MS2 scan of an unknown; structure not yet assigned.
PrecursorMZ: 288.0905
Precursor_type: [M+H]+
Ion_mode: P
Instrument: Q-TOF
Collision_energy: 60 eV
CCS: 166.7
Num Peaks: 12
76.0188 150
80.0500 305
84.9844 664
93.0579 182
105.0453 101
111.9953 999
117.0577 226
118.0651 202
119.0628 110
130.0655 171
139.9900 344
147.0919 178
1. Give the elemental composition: C15H14ClN3O
2. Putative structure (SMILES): O=C(c1ccncc1Cl)N1CCCC1c1cccnc1
